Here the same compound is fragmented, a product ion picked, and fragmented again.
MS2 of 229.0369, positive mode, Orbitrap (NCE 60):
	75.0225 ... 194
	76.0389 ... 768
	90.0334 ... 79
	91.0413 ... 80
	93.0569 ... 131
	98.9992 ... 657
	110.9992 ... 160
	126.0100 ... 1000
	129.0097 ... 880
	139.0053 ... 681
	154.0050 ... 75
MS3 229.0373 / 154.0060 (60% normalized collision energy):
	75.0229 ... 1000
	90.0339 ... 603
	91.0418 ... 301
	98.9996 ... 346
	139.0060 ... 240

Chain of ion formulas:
C9H10ClN2O3+, minus C2H5NO2 gives C7H5ClNO+
Adduct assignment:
[M+H]+
Formula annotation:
C9H9ClN2O3
Library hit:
2-{[(3-chlorophenyl)carbamoyl]amino}acetic acid
Q: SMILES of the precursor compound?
O=C(O)CNC(=O)Nc1cccc(Cl)c1
